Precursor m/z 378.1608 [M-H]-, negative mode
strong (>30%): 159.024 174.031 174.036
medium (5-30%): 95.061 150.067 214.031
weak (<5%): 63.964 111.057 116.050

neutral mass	379.1678
formula	C17H25N5O3S
smiles	Cc1nc(S(=O)(=O)NCC(=O)NCc2ccccc2CN(C)C)cn1C
instrument	Bruker timsTOF Pro 2
collision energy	40 eV
ccs	193.9
